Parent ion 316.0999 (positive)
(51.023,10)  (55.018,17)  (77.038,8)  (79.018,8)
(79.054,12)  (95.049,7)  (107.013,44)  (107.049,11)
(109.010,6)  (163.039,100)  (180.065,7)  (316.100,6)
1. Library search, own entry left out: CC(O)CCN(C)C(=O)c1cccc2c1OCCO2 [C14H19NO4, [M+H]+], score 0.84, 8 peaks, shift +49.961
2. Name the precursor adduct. [M+H]+
3. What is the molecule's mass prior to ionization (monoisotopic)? 315.0929
4. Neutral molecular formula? C17H17NO3S
5. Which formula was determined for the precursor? C17H18NO3S+
6. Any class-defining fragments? 77.038 = phenyl
7. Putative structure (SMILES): O=C(NCC1(c2ccsc2)CC1)c1cccc2c1OCCO2
8. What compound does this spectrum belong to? N-{[1-(thiophen-3-yl)cyclopropyl]methyl}-2,3-dihydro-1,4-benzodioxine-5-carboxamide
9. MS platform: Orbitrap ID-X, MSn scans merged into one pseudo-MS2
10. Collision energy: merged NCE 20/30/40/60
